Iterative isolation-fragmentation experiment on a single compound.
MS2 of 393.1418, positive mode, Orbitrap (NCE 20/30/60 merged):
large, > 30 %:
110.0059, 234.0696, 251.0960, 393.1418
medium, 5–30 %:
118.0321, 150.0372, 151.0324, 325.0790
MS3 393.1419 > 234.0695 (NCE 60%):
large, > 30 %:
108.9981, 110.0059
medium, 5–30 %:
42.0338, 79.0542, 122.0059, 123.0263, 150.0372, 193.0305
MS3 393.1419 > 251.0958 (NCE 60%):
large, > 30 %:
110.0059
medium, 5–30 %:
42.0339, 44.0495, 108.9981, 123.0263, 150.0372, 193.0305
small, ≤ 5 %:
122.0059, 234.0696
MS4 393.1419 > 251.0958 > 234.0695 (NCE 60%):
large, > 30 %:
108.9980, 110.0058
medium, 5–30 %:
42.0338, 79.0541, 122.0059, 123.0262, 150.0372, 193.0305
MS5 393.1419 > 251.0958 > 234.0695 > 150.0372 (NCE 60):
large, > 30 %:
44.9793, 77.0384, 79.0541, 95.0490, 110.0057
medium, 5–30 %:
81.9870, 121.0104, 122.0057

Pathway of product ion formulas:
C18H25N4O2S2+ -(C7H13NOS)-> C11H12N3OS+
C18H25N4O2S2+ -(C7H10OS)-> C11H15N4OS+ -(H3N)-> C11H12N3OS+
Q: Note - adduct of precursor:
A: [M+H]+
Q: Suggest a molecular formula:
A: C18H24N4O2S2
Q: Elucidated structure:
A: O=C(CSC1CCCC1)NCCn1nc(-c2cccs2)n(C2CC2)c1=O
